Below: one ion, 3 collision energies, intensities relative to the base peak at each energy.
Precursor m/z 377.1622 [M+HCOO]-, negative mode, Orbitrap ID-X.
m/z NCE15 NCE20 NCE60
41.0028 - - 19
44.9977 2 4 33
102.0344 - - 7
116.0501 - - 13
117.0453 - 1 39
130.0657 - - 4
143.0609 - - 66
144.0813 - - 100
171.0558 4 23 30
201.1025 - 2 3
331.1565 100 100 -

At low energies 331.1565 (C20H19N4O-) dominates the spectrum; 144.0813 (C10H10N-) does so at high energies.
Note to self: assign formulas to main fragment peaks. 331.1565 C20H19N4O-; 171.0558 C10H7N2O-; 144.0813 C10H10N-; 143.0609 C9H7N2-; 117.0453 C7H5N2-; 116.0501 C8H6N-; 41.0028 C2HO-. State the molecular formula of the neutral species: C20H20N4O. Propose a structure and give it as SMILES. CC(c1cccc(C#N)c1)N(C)C(=O)CCc1[nH]nc2ccccc12.
